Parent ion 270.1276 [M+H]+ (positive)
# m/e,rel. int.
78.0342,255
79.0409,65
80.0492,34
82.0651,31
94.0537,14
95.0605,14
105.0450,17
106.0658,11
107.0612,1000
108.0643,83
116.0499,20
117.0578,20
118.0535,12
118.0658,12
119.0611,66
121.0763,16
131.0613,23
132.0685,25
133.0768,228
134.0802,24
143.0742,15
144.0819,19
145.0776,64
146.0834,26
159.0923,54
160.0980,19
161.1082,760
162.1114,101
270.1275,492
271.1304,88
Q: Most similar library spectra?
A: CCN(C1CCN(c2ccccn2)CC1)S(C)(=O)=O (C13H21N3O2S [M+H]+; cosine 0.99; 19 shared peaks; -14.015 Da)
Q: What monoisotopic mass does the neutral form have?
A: 269.1198
Q: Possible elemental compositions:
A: C12H19N3O2S (+2.0 ppm), C17H16FNO (-4.7 ppm), C9H18ClF2N5 (-5.8 ppm), C9H17F2N3O4 (+6.0 ppm), C8H19N3O7 (-7.3 ppm); 18 CHNOPSFCl formulas within 10 ppm
Q: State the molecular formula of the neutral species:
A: C12H19N3O2S
Q: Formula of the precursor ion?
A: C12H20N3O2S+
Q: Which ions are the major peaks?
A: 161.1082 C10H13N2+, 107.0612 C6H7N2+, 78.0342 C5H4N+
Q: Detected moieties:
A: sulfonamide; pyridine; piperidine
Q: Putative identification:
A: N-methyl-N-[1-(pyridin-2-yl)piperidin-4-yl]methanesulfonamide
Q: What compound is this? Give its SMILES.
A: C1CC(N(C)S(C)(=O)=O)CCN1c1ccccn1
Q: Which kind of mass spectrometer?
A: Bruker timsTOF Pro 2
Q: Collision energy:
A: 20/40/60 eV combined
Q: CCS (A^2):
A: 154.7
